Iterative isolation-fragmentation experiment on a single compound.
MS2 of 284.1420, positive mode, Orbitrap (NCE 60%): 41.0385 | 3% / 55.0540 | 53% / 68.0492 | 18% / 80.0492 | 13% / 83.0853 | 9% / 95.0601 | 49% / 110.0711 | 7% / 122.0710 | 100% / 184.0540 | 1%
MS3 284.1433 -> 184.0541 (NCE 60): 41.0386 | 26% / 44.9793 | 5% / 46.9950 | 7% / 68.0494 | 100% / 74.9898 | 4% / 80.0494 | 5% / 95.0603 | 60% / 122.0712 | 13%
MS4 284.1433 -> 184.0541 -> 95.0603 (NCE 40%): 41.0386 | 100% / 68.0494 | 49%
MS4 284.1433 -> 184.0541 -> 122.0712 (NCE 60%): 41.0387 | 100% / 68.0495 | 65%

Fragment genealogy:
C13H22N3O2S+ -(C6H12O)-> C7H10N3OS+ -(CH2OS)-> C6H8N3+
- Precursor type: [M+H]+
- Neutral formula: C13H21N3O2S
- Can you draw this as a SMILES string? O=S(=O)(CCn1cc(C2CC2)nn1)C1CCCCC1
